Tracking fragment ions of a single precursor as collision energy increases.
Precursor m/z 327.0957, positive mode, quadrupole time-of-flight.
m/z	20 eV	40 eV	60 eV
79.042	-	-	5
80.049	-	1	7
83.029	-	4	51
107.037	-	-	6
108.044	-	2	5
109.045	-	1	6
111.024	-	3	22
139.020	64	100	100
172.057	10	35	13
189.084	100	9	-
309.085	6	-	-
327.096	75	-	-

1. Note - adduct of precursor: [M+H]+
2. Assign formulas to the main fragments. 139.020 C7H4FO2+, 111.024 C6H4FO+, 83.029 C5H4F+
3. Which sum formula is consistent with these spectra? C15H13F3N2O3
4. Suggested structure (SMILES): O=C(NCc1cccc(OCC(F)F)n1)c1ccc(O)cc1F
5. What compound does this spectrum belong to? N-{[6-(2,2-difluoroethoxy)pyridin-2-yl]methyl}-2-fluoro-4-hydroxybenzamide
